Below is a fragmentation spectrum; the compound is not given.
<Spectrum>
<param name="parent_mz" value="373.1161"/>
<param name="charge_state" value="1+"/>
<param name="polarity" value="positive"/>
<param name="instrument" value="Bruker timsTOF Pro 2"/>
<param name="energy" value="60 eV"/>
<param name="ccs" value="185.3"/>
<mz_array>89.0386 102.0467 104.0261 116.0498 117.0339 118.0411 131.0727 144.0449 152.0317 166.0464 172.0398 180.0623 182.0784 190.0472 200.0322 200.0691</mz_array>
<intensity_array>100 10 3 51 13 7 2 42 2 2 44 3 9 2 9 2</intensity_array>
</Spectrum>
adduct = [M+H]+
formula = C20H15F3N2O2
groups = amide, benzene ring, trifluoromethyl
smiles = O=C(c1ccc(-c2cnco2)cc1)N1CCCc2cc(C(F)(F)F)ccc21
